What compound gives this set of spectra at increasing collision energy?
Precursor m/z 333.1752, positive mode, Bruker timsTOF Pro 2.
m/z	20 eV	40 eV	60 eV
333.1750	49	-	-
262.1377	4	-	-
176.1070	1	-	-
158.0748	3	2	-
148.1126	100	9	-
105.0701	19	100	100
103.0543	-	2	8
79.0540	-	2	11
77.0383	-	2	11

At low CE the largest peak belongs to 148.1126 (C10H14N+); by high CE, 105.0701 (C8H9+) is largest.
1. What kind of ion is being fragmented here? [M+H]+
2. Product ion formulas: 148.1126 C10H14N+, 105.0701 C8H9+, 79.0540 C6H7+, 77.0383 C6H5+
3. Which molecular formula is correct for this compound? C17H24N4OS
4. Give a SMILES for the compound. N(C)(CC(=O)Nc1nnc(CC(C)C)s1)Cc1cccc(C)c1
